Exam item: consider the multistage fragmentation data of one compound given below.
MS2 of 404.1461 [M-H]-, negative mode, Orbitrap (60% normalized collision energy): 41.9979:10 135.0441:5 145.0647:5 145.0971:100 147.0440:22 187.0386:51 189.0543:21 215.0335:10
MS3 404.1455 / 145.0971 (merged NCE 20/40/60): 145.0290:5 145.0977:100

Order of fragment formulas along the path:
C19H22N3O7-, minus C13H9NO5 gives C6H13N2O2-
Formula: C19H23N3O7
Smiles: Cc1c(CC(=O)NC(CCCCNC(N)=O)C(=O)O)c(=O)oc2cc(O)ccc12
Name: EiM07-28582
